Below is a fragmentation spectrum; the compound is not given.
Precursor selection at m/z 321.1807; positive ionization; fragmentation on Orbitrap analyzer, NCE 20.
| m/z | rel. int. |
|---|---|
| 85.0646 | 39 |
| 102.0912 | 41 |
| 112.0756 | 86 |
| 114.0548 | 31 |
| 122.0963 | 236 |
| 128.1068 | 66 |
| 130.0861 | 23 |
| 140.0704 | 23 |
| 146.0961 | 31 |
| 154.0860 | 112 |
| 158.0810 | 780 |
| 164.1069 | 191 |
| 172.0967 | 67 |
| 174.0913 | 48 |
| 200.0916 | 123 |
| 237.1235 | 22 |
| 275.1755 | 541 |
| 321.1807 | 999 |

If [M+H]+ is correct, the neutral compound is 321.1807 - 1.0073 = 320.1734 Da.
14 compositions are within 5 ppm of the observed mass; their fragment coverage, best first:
C17H24N2O4 -0.6 ppm, 100%
C10H21FN8O3 +4.2 ppm, 72%
C11H25N6O3P +2.6 ppm, 70%
C15H26F2N2OS +0.1 ppm, 66%
C14H25FN2O5 -4.1 ppm, 66%
The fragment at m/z 200.0916 argues against C10H21FN8O3, since only C17H24N2O4 gives a fit, namely C9H14NO4+.
Fragment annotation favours C17H24N2O4, with a -0.6 ppm error and RDBE of 7.
MS2 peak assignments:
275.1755 C16H23N2O2+, loss of formic acid (or H2O + CO) (CH2O2)
200.0916 C9H14NO4+, loss of C8H11N
164.1069 C10H14NO+, loss of C7H11NO3
158.0810 C7H12NO3+, loss of C10H13NO
154.0860 C8H12NO2+, loss of C9H13NO2
122.0963 C8H12N+, loss of C9H13NO4
112.0756 C6H10NO+, loss of C11H15NO3
Putative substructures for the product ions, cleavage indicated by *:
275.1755 *C(CC(=O)Nc1ccccc1CC)NCC1CCCO1
200.0916 *C(=O)CC(NCC1CCCO1)C(=O)O
164.1069 *CC(=O)Nc1ccccc1CC
158.0810 *C(NCC1CCCO1)C(=O)O
Pretty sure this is CCc1ccccc1NC(=O)CC(NCC1CCCO1)C(=O)O - formula checks out as C17H24N2O4.
